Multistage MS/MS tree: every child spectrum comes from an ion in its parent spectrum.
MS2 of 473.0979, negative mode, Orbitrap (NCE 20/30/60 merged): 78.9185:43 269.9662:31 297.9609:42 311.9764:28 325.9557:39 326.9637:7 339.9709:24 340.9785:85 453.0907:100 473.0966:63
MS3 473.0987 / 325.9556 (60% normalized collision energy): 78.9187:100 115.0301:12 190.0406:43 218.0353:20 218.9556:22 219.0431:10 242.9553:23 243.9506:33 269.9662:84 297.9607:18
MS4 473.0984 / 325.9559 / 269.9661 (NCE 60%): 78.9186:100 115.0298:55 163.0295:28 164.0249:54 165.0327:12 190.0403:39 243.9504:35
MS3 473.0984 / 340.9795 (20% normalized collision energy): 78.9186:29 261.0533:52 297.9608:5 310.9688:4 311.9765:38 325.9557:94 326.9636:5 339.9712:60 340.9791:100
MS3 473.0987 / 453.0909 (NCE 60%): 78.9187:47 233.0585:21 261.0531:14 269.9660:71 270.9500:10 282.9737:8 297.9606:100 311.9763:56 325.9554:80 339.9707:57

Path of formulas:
C22H23BrFN4O2-, minus C8H18FN gives C14H5BrN3O2-, minus C2O2 gives C12H5BrN3-
C22H23BrFN4O2-, minus C7H15FN gives C15H8BrN3O2-
C22H23BrFN4O2-, minus FH gives C22H22BrN4O2-
- PRECURSOR_TYPE: [M-H]-
- Molecular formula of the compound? C22H24BrFN4O2
- What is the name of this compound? Vandetanib
- Compound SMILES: COc1cc2c(Nc3ccc(Br)cc3F)ncnc2cc1OCC1CCN(C)CC1
